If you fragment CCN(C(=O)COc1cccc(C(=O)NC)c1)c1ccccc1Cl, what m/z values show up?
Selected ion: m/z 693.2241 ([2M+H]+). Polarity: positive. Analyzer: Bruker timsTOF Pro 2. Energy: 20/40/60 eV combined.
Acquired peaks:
30-100% at m/z 316.0740, 347.1158.
5-30% at m/z 164.0713, 168.0580.
0-5% at m/z 136.0750, 154.0415, 162.0914.
CCS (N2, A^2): 255.0
